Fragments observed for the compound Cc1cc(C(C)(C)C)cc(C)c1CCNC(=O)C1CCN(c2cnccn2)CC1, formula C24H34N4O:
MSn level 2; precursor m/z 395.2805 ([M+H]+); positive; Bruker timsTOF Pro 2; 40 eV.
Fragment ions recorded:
{"peak_list": {"108.0562": 50.5, "133.1019": 5.1, "134.0720": 5.2, "162.1033": 63.0, "172.0878": 5.0, "189.1645": 37.0, "190.0984": 100.0, "395.2812": 5.2}}
